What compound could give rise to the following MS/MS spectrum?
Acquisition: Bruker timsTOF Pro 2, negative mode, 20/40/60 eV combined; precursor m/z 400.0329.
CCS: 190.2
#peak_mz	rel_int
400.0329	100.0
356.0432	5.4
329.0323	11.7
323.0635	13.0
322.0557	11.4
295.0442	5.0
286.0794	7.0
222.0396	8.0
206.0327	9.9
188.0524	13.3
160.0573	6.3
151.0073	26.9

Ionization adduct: [M-H]-
Which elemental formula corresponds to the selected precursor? C19H12ClFN3O2S-
Give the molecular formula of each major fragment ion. 356.0432 C18H12ClFN3S-; 329.0323 C17H11ClFN2S-; 323.0635 C18H12FN2OS-; 222.0396 C11H9FNOS-; 206.0327 C10H7FN2S-; 151.0073 C7H4ClN2-
Predicted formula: C19H13ClFN3O2S
How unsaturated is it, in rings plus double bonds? 14
What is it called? N-(3-chloro-4-cyanophenyl)-2-[4-(4-fluorophenyl)-5-methyl-2-oxo-2,3-dihydro-1,3-thiazol-3-yl]acetamide
Any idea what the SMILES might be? Cc1sc(=O)n(CC(=O)Nc2ccc(C#N)c(Cl)c2)c1-c1ccc(F)cc1
